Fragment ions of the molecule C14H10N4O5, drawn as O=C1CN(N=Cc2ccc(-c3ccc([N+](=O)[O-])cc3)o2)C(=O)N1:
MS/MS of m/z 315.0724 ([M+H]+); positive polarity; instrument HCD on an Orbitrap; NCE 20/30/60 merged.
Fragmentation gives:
MID-SIZE PEAKS [5–30 %]: 92.025	98.035 [C3H4N3O+]	115.054 [C9H7+]	130.041	169.052. BIG PEAKS [> 30 %]: 102.046	114.046 [C9H6+]	150.018	160.039 [C9H6NO2+]	215.045 [C11H7N2O3+]	244.071 [C12H10N3O3+]	315.072 [C14H11N4O5+].
